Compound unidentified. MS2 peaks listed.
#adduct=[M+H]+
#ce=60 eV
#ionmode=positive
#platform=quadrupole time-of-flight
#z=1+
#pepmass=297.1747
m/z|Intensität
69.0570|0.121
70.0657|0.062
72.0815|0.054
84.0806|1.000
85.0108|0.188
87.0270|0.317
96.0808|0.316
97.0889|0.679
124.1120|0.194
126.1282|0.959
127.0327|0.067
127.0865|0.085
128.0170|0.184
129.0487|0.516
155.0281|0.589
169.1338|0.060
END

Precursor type [M+H]+; M(neutral) = 297.1747 - 1.0073 = 296.1674 Da.
At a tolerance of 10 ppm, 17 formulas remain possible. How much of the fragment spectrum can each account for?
C14H24N4OS +1.2 ppm, 100%
C11H25FN4O2S -2.7 ppm, 84%
C12H26FN2O3P +3.1 ppm, 87%
Top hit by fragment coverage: C14H24N4OS [+1.2 ppm, RDBE 5]
Fragments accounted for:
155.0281 C6H7N2OS+, loss of C8H18N2
129.0487 C5H9N2S+, loss of C9H16N2O
126.1282 C8H16N+, loss of C6H9N3OS
124.1120 C8H14N+, loss of C6H11N3OS
97.0889 C6H11N+, loss of C8H14N3OS
96.0808 C6H10N+, loss of C8H15N3OS
84.0806 C5H10N+, loss of C9H15N3OS
Proposed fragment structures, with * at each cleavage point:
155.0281 *C(=O)Nc1nc(C)c(C)s1
129.0487 *Nc1nc(C)c(C)s1
126.1282 *C(CC)CN1CCCC1
124.1120 *C(CC)CN1CCCC1
Assigned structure CCC(CN1CCCC1)NC(=O)Nc1nc(C)c(C)s1; molecular formula C14H24N4OS.
